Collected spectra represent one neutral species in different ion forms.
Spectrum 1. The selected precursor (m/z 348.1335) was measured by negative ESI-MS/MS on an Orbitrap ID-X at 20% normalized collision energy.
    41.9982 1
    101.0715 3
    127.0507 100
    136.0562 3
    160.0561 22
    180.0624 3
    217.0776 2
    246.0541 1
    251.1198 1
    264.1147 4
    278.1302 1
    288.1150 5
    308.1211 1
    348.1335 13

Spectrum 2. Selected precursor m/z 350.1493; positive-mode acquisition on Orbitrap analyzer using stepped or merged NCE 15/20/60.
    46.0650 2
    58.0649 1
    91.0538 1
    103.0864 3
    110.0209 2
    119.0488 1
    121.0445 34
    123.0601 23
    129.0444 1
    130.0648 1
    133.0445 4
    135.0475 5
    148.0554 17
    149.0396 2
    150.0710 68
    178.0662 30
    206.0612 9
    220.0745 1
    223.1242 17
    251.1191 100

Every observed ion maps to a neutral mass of 349.1408 from 348.1335 as [M-H]-; 349.1420 from 350.1493 as [M+H]+.
1. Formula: C15H19F4N3O2
2. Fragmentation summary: from the [M-H]- precursor, 288.1150 C15H15FN3O2-; 264.1147 C13H15FN3O2-; 160.0561 C10H7FN-; 127.0507 C5H7N2O2-; 101.0715 C4H9N2O-
3. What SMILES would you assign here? CCNC(=O)CNC(=O)C(NCC(F)(F)F)c1ccc(F)cc1C
